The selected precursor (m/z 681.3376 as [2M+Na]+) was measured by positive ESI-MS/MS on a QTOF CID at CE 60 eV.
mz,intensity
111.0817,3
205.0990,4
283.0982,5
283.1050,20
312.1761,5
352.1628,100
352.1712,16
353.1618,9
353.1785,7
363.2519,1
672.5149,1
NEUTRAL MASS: 329.1739
FORMULA: C18H23N3O3
PRECURSOR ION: C36H46N6NaO6+
SMILES: CC(=O)Nc1c(C)ccc(NC(=O)C2CC(=O)N(C3CC3)C2)c1C
